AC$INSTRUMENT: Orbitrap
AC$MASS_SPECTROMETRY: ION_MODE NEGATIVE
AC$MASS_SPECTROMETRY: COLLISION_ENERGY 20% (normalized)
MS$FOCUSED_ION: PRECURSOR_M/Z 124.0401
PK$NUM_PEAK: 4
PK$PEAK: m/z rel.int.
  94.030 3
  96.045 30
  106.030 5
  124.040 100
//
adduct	[M-H]-
formula	C6H7NO2
class	Organoheterocyclic compounds > Pyridines and derivatives > Hydroxypyridines
groups	alcohol; pyridine
smiles	OCc1ccc(O)cn1
name	6-(hydroxymethyl)pyridin-3-ol
